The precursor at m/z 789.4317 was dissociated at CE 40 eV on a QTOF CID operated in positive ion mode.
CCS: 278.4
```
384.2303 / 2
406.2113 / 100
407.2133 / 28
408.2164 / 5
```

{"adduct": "[2M+Na]+", "formula": "C22H29N3O3"}
